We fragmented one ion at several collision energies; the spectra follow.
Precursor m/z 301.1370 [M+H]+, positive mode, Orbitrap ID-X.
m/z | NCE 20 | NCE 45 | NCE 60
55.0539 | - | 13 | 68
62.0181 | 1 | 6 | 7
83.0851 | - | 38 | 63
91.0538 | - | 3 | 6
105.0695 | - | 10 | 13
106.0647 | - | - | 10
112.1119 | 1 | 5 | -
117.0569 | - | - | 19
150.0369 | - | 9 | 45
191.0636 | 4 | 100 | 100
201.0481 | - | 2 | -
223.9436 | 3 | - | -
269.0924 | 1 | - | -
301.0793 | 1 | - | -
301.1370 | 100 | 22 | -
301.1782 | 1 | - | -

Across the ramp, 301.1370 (C17H21N2OS+) is the base peak at the low end and 191.0636 (C10H11N2S+) at the high end.
Q: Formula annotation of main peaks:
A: 191.0636 C10H11N2S+; 117.0569 C8H7N+; 106.0647 C7H8N+; 83.0851 C6H11+; 55.0539 C4H7+
Q: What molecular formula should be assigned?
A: C17H20N2OS
Q: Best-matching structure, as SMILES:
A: Cc1nc(-c2cccc(NC(=O)C3CCCCC3)c2)cs1
